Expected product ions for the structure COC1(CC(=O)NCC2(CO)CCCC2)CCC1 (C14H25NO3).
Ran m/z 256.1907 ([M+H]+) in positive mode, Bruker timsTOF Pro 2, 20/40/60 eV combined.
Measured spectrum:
67.0549 (19, C5H7+), 69.0704 (7, C5H9+), 74.0241 (7), 77.0389 (7, C6H5+), 81.0705 (8, C6H9+), 91.0547 (6, C7H7+), 93.0707 (14, C7H9+), 95.0864 (100, C7H11+), 112.0765 (5, C6H10NO+), 112.1128 (10, C7H14N+), 130.1230 (5, C7H16NO+), 138.0921 (30, C8H12NO+), 156.1027 (17, C8H14NO2+), 206.1542 (12, C13H20NO+), 224.1654 (98, C13H22NO2+), 256.1914 (22, C14H26NO3+)
Collision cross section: 161.9
